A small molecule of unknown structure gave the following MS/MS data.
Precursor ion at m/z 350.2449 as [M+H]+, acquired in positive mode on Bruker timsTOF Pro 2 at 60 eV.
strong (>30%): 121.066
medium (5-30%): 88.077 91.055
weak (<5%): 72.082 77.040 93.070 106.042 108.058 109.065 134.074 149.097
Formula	C19H31N3O3
Smiles	COc1cccc(CC(C)NC(=O)NCC(C)(C)N2CCOCC2)c1
Name	3-[1-(3-methoxyphenyl)propan-2-yl]-1-[2-methyl-2-(morpholin-4-yl)propyl]urea
